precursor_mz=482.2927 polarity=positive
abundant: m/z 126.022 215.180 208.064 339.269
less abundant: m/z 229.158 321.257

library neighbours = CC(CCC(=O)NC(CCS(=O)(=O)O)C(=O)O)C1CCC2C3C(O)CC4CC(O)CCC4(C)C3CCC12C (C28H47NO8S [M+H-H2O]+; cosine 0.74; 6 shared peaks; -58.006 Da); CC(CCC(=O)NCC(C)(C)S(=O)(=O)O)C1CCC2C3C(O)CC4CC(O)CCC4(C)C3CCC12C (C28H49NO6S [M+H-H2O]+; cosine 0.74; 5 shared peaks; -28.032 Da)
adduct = [M+H-H2O]+
neutral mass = 499.2968
formula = C26H45NO6S
fragments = 339.269 C24H35O+; 321.257 C24H33+; 229.158 C16H21O+; 215.180 C16H23+; 208.064 C7H14NO4S+; 126.022 C2H8NO3S+
class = Lipids and lipid-like molecules > Steroids and steroid derivatives > Bile acids, alcohols and derivatives
np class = Terpenoids > Steroids > Cholane steroids
groups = amide, alcohol, sulfonic acid, steroid-type tetracycle
smiles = CC(CCC(=O)NCCS(=O)(=O)O)C1CCC2C3CCC4CC(O)CCC4(C)C3CC(O)C12C
name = Taurodeoxycholic acid
instrument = Orbitrap ID-X
collision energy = 30% (normalized)
